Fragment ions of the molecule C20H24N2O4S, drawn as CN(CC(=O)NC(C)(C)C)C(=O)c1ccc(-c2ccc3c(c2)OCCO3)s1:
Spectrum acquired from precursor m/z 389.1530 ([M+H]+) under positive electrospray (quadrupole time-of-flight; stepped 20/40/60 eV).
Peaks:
# Big peaks, >30%
173.060,245.027 [C13H9O3S+],316.064 [C16H14NO4S+]
# Mid-size peaks, 5-30%
217.032 [C12H9O2S+]
# Small peaks, <5%
189.002 [C10H5O2S+],247.023
CCS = 203.1
